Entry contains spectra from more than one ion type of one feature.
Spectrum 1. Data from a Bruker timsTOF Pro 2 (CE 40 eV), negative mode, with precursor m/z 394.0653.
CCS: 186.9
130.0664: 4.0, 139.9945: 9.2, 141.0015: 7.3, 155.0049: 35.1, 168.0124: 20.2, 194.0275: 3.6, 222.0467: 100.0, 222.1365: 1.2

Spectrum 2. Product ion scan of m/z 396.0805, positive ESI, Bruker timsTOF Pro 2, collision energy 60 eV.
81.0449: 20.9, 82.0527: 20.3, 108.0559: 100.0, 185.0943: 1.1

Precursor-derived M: 395.0726 from 394.0653 as [M-H]-; 395.0732 from 396.0805 as [M+H]+.
Neutral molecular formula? C15H17N5O4S2. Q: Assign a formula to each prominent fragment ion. from the [M+H]+ precursor, 108.0559 C5H6N3+; 82.0527 C4H6N2+; 81.0449 C4H5N2+. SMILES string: CC(C#N)CNS(=O)(=O)c1ccc(S(=O)(=O)N2CCn3nccc32)cc1.
